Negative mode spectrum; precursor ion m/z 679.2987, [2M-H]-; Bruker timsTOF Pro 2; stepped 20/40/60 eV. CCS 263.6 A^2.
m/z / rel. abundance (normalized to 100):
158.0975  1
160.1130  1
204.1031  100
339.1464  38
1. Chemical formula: C18H20N4O3
2. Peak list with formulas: 339.1464 C18H19N4O3-, 204.1031 C12H14NO2-
3. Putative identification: 2-{1-[(3-methylpyridazin-4-yl)carbamoyl]piperidin-4-yl}benzoic acid
4. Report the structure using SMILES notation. C1CC(c2ccccc2C(=O)O)CCN1C(=O)Nc1ccnnc1C
